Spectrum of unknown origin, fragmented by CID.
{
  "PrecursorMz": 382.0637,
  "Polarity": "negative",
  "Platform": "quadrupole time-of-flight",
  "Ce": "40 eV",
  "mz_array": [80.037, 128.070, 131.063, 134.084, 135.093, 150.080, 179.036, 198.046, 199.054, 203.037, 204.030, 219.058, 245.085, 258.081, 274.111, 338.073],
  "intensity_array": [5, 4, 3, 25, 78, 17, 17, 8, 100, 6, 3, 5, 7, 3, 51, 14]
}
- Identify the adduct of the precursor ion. [M-H]-
- Top-ranked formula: C16H18ClN3O4S
- Give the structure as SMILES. CC1CCCc2nc(S(=O)(=O)N(C)c3cc(Cl)ccc3C(=O)O)cn21
